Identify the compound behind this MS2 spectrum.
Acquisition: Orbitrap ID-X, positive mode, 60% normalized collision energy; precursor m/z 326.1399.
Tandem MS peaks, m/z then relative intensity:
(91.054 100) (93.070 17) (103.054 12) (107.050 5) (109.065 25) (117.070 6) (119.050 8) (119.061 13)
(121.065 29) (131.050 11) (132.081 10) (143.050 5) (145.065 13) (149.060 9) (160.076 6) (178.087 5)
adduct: [M+H-H2O]+
neutral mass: 343.1420
precursor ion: C19H20NO4+
fragments: 145.065 C10H9O+, 132.081 C9H10N+, 131.050 C9H7O+, 121.065 C8H9O+, 109.065 C7H9O+, 103.054 C8H7+, 93.070 C7H9+, 91.054 C7H7+
formula: C19H21NO5
rdbe: 10
groups: amide; alcohol; benzene ring
smiles: Cc1ccccc1OCC(=O)NCC(C)(O)c1ccc2c(c1)OCO2
